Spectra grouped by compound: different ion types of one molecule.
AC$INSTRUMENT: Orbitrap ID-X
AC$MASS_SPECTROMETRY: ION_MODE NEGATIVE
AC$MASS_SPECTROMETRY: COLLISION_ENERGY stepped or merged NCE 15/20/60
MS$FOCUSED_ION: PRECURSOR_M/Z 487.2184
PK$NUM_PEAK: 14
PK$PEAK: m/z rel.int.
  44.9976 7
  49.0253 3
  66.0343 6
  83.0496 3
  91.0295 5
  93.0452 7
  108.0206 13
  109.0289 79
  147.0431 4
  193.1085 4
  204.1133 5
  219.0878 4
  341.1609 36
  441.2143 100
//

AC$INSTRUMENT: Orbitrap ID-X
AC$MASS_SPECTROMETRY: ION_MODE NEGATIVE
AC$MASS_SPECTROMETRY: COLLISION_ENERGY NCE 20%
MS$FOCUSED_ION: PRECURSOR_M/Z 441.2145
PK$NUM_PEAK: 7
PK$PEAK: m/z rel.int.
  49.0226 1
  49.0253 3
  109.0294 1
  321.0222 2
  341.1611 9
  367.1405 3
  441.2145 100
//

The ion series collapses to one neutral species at 442.2202 from 487.2184 as [M+HCOO]-, 442.2218 from 441.2145 as [M-H]-.
1. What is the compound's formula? C23H30N4O5
2. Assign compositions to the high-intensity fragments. from the [M+HCOO]- precursor, 441.2143 C23H29N4O5-; 109.0289 C6H5O2-; 93.0452 C5H5N2-; 66.0343 C4H4N-; 44.9976 CHO2-
3. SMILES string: CC(C)(C)OC(=O)N1CCCC(C(=O)Nc2cnn(CC3COc4ccccc4O3)c2)C1
